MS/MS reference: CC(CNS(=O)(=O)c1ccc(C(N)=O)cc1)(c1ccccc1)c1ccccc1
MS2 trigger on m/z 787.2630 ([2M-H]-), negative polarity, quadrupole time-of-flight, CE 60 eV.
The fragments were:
**Medium (5 to 30%)** 184.005, 184.008 [C7H6NO3S-]
**Strong (over 30%)** 181.101, 181.105, 211.018 [C8H7N2O3S-]
CCS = 273.5
